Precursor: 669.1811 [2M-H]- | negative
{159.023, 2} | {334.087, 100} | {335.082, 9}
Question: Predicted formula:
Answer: C15H17N3O4S
Question: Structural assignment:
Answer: c1cccc2c1CC(C(=O)O)N(S(=O)(=O)c1cn(C)nc1C)C2
Question: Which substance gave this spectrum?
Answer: 2-[(1,3-dimethyl-1H-pyrazol-4-yl)sulfonyl]-1,2,3,4-tetrahydroisoquinoline-3-carboxylic acid
Question: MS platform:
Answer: Bruker timsTOF Pro 2
Question: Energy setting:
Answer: 20 eV
Question: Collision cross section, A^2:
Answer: 240.1
